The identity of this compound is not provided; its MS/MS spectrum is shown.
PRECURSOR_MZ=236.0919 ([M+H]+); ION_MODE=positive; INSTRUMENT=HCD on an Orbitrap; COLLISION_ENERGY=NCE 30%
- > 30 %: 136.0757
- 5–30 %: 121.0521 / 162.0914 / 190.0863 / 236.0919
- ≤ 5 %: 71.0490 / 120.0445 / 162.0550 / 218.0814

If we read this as [M+H]+, the neutral should be 236.0919 - 1.0073 = 235.0846 Da.
At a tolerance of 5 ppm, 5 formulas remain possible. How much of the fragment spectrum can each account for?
C12H13NO4 +0.7 ppm, 100%
C10H15F2NOS +1.6 ppm, 74%
C9H14FNO5 -4.2 ppm, 1%
C7H14ClN5O2 +4.3 ppm, 1%
C13H9N5 -5.0 ppm, 0%
Under C12H13NO4, m/z 190.0863 reads as C11H12NO2+; under C10H15F2NOS it has no valid formula.
Of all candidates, C12H13NO4 explains the product ions best (+0.7 ppm, RDBE 7).
Identify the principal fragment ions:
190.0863 C11H12NO2+, loss of formic acid (or H2O + CO) (CH2O2)
162.0914 C10H12NO+, loss of C2H2O3
136.0757 C8H10NO+, loss of C4H4O3
121.0521 C7H7NO+, loss of C5H7O3
Record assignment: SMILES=COc1ccccc1N1CC(C(=O)O)CC1=O; formula=C12H13NO4
